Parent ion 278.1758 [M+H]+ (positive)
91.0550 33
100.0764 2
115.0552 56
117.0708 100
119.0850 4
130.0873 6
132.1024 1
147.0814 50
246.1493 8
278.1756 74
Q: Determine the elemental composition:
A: C16H23NO3
Q: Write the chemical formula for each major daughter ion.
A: 147.0814 C10H11O+; 117.0708 C9H9+; 115.0552 C9H7+
Q: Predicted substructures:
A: alcohol, methoxy, tertiary amine, benzene ring, pyrrolidine
Q: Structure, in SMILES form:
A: COCC1CC(O)CN1Cc1cccc2c1CCOC2
Q: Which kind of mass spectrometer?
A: Bruker timsTOF Pro 2
Q: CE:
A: stepped 20/40/60 eV
Q: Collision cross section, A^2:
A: 162.5
